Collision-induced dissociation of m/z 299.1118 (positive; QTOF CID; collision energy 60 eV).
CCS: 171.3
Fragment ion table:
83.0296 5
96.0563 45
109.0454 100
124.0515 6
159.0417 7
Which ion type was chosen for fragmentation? [M+H]+. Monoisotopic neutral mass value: 298.1041. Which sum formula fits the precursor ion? C13H14F3N4O+. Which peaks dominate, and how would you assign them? 159.0417 C8H6F3+; 124.0515 C5H6N3O+. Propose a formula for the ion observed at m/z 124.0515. C5H6N3O+. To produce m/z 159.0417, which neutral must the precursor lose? C5H8N4O. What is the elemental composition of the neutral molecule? C13H13F3N4O. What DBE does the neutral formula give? 8. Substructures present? amide; benzene ring; trifluoromethyl. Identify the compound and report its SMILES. Cc1n[nH]c(CC(=O)NC(c2ccccc2)C(F)(F)F)n1.
